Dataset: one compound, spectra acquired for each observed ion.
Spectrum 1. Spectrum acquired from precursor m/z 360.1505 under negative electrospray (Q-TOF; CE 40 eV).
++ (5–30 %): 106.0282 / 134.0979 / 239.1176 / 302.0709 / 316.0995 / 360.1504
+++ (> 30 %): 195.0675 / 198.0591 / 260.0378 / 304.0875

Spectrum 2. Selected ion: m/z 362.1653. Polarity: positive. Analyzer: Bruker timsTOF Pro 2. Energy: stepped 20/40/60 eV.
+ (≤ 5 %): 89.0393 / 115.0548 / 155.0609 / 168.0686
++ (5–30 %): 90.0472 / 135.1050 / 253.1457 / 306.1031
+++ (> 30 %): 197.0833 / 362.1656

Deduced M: 361.1578 from 360.1505 as [M-H]-, 361.1580 from 362.1653 as [M+H]+.
- Which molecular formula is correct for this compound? C17H23N5O2S
- What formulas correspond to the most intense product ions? from the [M+H]+ precursor, 306.1031 C13H16N5O2S+; 135.1050 C9H13N+; 90.0472 C7H6+; 89.0393 C7H5+
- Structural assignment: CN(C)Cc1ccc(S(=O)(=O)Nc2nn(C(C)(C)C)cc2C#N)cc1
- Molecule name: N-(1-tert-butyl-4-cyano-1H-pyrazol-3-yl)-4-[(dimethylamino)methyl]benzene-1-sulfonamide
